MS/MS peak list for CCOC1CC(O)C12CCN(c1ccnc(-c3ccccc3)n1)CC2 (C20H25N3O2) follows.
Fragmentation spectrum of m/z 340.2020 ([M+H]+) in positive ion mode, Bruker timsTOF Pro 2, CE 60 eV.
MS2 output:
238.135;100 = C15H16N3+ / 268.145;56 = C16H18N3O+ / 184.088;36 = C11H10N3+ / 155.061;25 = C10H7N2+ / 157.076;23 = C10H9N2+ / 156.068;22 = C10H8N2+ / 250.135;12 = C16H16N3+ / 172.087;9 = C10H10N3+
104.050;8 / 108.081;7 = C7H10N+ / 120.081;7 = C8H10N+ / 197.105;7 / 136.076;7 = C8H10NO+ / 147.092;6 / 183.092;5 = C12H11N2+ / 266.130;5 = C16H16N3O+
77.039;5 = C6H5+ / 135.092;5 / 96.081;4 = C6H10N+ / 91.055;4 = C7H7+
CCS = 187.4
